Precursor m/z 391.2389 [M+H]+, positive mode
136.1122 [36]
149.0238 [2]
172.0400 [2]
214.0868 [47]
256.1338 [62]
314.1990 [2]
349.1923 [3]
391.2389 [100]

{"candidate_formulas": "C17H32ClFN6O (+1.6 ppm), C25H30N2O2 (+2.3 ppm), C15H31FN8OS (-2.4 ppm), C17H35ClN6S (-4.2 ppm); 24 CHNOPSFCl formulas within 5 ppm", "formula": "C25H30N2O2", "neutral_losses": "C3H6 (propene) to 349.1923", "rdbe": "12", "class": "Hydroxycinnamic acids and derivatives", "smiles": "CC(C)c1cc(C=C(C#N)C(=O)NCCCc2ccccc2)cc(C(C)C)c1O", "instrument": "Orbitrap ID-X", "collision_energy": "NCE 15%"}
